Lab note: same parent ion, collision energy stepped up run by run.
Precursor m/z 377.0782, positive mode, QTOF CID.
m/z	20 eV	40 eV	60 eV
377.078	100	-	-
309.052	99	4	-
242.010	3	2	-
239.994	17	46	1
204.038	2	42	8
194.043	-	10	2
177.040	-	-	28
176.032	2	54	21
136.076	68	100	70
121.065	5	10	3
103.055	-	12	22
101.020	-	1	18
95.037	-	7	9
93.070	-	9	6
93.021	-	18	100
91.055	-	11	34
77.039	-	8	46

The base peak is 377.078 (C15H16F3N2O4S+) when the collision energy is low and 93.021 (C5H3NO+) when it is high.
State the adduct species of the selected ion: [M+H]+. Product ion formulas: 309.052 C11H12F3N2O3S+; 239.994 C7H5F3NO3S+; 176.032 C7H5F3NO+; 136.076 C8H10NO+; 103.055 C8H7+; 93.021 C5H3NO+; 91.055 C7H7+; 77.039 C6H5+. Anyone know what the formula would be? C15H15F3N2O4S. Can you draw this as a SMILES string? O=S(=O)(c1ccc(OCC(F)(F)F)nc1)N1CCCC1c1ccco1.
